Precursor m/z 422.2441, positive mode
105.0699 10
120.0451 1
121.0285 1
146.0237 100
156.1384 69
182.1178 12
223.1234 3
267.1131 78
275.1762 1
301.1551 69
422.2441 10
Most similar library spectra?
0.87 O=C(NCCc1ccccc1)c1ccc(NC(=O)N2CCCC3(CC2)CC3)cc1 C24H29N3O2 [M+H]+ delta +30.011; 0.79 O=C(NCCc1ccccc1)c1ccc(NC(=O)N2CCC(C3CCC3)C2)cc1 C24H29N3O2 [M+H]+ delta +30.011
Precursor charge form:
[M+H]+
Exact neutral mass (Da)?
421.2365
Formulas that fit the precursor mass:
C25H31N3O3 (+0.7 ppm), C15H29F2N9O3 (+1.6 ppm), C19H37Cl2N5O (-1.6 ppm), C22H32FN3O4 (-2.0 ppm); 35 CHNOPSFCl formulas within 5 ppm
Neutral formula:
C25H31N3O3
Structure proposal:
O=C(NCCc1ccccc1)c1ccc(NC(=O)N2CCC(C3CCOCC3)C2)cc1
Instrument:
Orbitrap ID-X
CE:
30% (normalized)
